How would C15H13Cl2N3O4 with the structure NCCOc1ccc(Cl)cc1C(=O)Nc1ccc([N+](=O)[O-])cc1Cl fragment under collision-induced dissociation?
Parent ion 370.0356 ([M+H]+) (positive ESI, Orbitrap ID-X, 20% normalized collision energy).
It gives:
44.0496 22 C2H6N+
46.0288 3 CH4NO+
153.0104 26 C8H6ClO+
173.0118 2 C6H6ClN2O2+
180.0216 12 C9H7ClNO+
198.0321 100 C9H9ClNO2+
370.0364 3 C15H14Cl2N3O4+
